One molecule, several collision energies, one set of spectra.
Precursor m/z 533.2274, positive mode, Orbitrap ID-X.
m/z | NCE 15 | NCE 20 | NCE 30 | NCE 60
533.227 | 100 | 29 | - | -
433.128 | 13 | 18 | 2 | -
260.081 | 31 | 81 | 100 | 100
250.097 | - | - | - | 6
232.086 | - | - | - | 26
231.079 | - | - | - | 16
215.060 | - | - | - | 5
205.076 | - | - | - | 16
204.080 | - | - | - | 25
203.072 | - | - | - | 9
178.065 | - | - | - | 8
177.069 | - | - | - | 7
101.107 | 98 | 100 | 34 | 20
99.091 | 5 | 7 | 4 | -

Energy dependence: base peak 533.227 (C29H28F3N6O+) at low CE -> 260.081 (C16H10N3O+) at high CE.
In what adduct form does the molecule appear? [M+H]+
Peak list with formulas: 433.128 C24H16F3N4O+, 260.081 C16H10N3O+, 232.086 C15H10N3+, 101.107 C5H13N2+
So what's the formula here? C29H27F3N6O
Translate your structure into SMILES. c1(CN2CCN(C)CC2)ccc(NC(=O)c2ccc(C)c(C#Cc3cnc4[nH]ncc4c3)c2)cc1C(F)(F)F
